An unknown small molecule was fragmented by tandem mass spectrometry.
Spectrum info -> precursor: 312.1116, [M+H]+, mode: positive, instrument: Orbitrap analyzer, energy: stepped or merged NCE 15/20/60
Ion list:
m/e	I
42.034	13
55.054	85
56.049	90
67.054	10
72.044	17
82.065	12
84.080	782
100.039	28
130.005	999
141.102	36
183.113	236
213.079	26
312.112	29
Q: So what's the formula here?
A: C14H18ClN3O3
Q: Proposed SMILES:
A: CC(=O)NCC(=O)N1CCC(Oc2ccncc2Cl)CC1
